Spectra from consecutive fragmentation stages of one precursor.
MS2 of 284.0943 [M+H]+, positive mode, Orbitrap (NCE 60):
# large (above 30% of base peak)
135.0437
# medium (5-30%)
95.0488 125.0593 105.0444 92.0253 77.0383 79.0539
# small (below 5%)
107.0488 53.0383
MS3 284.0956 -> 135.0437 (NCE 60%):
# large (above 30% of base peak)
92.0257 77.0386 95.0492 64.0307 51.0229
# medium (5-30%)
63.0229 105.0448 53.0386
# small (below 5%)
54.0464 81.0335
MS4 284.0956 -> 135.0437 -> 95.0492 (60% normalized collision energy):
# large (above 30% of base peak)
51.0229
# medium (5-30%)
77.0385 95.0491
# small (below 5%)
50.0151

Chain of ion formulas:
C13H18NO4S+ -(C5H11NO2S)-> C8H7O2+ -(C2O)-> C6H7O+
1. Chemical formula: C13H17NO4S
2. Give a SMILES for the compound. COc1ccc(C(=O)NC(CCSC)C(=O)O)cc1
